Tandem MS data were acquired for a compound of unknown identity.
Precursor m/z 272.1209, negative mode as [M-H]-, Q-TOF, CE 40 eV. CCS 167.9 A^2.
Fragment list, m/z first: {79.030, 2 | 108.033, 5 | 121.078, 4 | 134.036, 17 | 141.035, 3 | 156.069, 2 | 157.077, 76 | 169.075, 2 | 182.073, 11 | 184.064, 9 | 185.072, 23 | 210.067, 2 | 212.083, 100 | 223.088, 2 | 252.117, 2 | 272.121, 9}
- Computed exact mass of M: 273.1277
- What's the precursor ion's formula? C15H15FN3O-
- Interpreted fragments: 212.083 C12H10N3O-, 185.072 C11H9N2O-, 182.073 C8H9FN3O-, 157.077 C10H9N2-, 134.036 C6H4N3O-
- Neutral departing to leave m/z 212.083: C3H5F
- Which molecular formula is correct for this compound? C15H16FN3O
- Functional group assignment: amide; benzene ring; pyrazole
- Putative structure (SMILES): Cc1c(-c2ccccc2)n[nH]c1C(=O)N1CC(CF)C1
- Compound: 5-[3-(fluoromethyl)azetidine-1-carbonyl]-4-methyl-3-phenyl-1H-pyrazole
